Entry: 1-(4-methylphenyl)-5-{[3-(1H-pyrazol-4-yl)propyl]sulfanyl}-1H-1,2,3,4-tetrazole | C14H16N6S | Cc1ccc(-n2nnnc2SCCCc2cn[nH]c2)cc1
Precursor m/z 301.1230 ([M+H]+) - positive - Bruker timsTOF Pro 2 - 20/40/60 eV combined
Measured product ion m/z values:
(165.0484 0.10) (141.0485 1.00) (114.0376 0.15) (113.0170 0.42) (109.0762 0.05) (95.0607 0.21) (86.0059 0.06) (81.0449 0.20)
Ion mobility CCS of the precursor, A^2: 175.3
